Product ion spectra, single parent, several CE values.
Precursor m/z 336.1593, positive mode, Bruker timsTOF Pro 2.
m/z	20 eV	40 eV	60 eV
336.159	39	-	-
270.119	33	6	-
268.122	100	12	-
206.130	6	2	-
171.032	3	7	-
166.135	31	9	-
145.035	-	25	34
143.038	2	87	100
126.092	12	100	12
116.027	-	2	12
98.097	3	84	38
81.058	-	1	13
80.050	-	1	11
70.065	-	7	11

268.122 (C13H19ClN3O+) is most intense at low collision energy but is overtaken by 143.038 (C6H8ClN2+) at high collision energy.
What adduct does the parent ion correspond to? [M+H]+
Major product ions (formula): 268.122 C13H19ClN3O+, 166.135 C9H16N3+, 143.038 C6H8ClN2+, 126.092 C7H12NO+, 98.097 C6H12N+, 81.058 C5H7N+, 80.050 C5H6N+, 70.065 C4H8N+
Elemental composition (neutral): C16H22ClN5O
Give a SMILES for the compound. Cc1nn(CC(=O)N2CCCCC2Cn2cccn2)c(C)c1Cl
